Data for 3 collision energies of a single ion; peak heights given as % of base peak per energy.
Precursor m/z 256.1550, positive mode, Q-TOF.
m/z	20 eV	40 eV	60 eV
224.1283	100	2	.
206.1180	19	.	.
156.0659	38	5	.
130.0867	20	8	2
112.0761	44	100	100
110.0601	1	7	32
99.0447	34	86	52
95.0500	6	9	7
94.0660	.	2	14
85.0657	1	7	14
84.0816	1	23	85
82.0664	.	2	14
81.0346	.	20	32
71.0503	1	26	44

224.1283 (C12H18NO3+) dominates at low energy and 112.0761 (C6H10NO+) at high energy.
Adduct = [M+H]+
Fragments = 224.1283 C12H18NO3+; 206.1180 C12H16NO2+; 156.0659 C7H10NO3+; 130.0867 C6H12NO2+; 112.0761 C6H10NO+; 110.0601 C6H8NO+; 99.0447 C5H7O2+; 94.0660 C6H8N+
Formula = C13H21NO4
Name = (1s,3s)-3-[2-(1-methoxycyclobutyl)-N-methylacetamido]cyclobutane-1-carboxylic acid
Smiles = COC1(CC(=O)N(C)C2CC(C(=O)O)C2)CCC1
